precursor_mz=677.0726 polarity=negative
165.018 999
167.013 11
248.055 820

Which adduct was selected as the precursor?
[2M-H]-
Neutral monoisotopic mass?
339.0399
Candidate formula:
C15H14FNO3S2
Main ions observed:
248.055 C13H11FNOS-, 165.018 C9H6FS-
Which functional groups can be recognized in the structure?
carboxylic acid; amide; thioether; benzene ring; thiophene; aryl fluoride
Annotation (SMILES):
N(C(=O)c1sc2cccc(F)c2c1C)C1(C(=O)O)CCSC1
Which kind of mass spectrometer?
Bruker timsTOF Pro 2
CE:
60 eV
Collision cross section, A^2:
241.9
